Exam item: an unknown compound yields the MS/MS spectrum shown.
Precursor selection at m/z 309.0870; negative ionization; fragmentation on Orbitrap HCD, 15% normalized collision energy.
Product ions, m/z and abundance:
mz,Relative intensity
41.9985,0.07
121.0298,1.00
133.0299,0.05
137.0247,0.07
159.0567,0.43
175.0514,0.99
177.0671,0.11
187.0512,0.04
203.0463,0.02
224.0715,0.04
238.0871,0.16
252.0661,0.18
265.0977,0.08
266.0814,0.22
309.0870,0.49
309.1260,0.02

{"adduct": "[M-H]-", "fragments": "266.0814 C16H12NO3-; 265.0977 C16H13N2O2-; 252.0661 C15H10NO3-; 238.0871 C15H12NO2-; 177.0671 C9H9N2O2-; 175.0514 C9H7N2O2-; 159.0567 C9H7N2O-; 121.0298 C7H5O2-", "formula": "C17H14N2O4", "name": "(-)-Cyclopenol", "smiles": "CN1C(=O)c2ccccc2NC(=O)C12OC2c1cccc(O)c1", "reported_from": "Penicillium sclerotiorum, Penicillium hirsutum, Penicillium fructigenum, Penicillium aurantiogriseum"}
